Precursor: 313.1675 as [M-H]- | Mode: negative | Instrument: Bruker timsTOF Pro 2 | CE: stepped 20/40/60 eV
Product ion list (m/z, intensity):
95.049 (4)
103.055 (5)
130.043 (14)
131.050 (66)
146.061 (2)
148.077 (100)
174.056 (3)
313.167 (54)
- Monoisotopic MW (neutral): 314.1743
- Determine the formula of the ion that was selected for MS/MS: C17H21N4O2-
- Can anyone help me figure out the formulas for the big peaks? 174.056 C10H8NO2-, 148.077 C9H10NO-, 131.050 C9H7O-, 130.043 C7H4N3-, 103.055 C8H7-, 95.049 C6H7O-
- Deduce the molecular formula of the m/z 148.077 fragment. C9H10NO-
- For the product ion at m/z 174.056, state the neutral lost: C7H13N3
- Assigned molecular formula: C17H22N4O2
- Determine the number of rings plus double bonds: 9
- Present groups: phenol, urea, benzene ring, pyrazole
- SMILES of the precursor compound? Cc1cc(NC(=O)NC2CCc3c(O)cccc32)nn1C(C)C
- Chemical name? 1-(4-hydroxy-2,3-dihydro-1H-inden-1-yl)-3-[5-methyl-1-(propan-2-yl)-1H-pyrazol-3-yl]urea
